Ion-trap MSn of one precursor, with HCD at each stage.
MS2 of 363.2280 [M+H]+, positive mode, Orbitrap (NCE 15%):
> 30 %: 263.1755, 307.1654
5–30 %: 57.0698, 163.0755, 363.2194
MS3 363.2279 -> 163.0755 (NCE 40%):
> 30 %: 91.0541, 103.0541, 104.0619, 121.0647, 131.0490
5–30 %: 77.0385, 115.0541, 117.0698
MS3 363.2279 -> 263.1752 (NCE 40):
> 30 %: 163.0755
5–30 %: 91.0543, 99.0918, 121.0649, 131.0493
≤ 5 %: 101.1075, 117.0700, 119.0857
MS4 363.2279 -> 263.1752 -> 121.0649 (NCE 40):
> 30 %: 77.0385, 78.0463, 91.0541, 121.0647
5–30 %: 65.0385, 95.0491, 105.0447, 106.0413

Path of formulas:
C20H31N2O4+ -(C10H20N2O2)-> C10H11O2+
C20H31N2O4+ -(C5H8O2)-> C15H23N2O2+ -(C7H14N2O)-> C8H9O+
Question: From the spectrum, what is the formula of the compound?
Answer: C20H30N2O4
Question: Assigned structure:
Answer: COC(=O)Cc1ccc(CN2CCN(C(=O)OC(C)(C)C)C(C)C2)cc1
